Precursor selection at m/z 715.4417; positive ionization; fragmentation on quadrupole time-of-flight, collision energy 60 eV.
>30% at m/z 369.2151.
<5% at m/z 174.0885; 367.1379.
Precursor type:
[2M+Na]+
Molecular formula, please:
C20H30N2O3
Peak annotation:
369.2151 C20H30N2NaO3+
Proposed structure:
c1cc(C)oc1CN(C(=O)NC1CCOC2(CCCCC2)C1)C1CC1
